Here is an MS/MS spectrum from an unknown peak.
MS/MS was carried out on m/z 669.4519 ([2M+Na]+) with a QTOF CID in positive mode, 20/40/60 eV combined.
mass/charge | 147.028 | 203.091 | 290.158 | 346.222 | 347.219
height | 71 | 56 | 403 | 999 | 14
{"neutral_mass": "323.2321", "precursor_ion": "C32H58N10NaO4+", "fragments": "346.222 C16H29N5NaO2+, 290.158 C12H21N5NaO2+, 147.028 C4H4N4NaO+", "formula": "C16H29N5O2", "rdbe": "5", "groups": "urea, pyrrolidine", "smiles": "CC(C)COC1CCN(C(=O)NCc2ncnn2C(C)(C)C)C1", "name": "N-[(1-tert-butyl-1H-1,2,4-triazol-5-yl)methyl]-3-(2-methylpropoxy)pyrrolidine-1-carboxamide"}
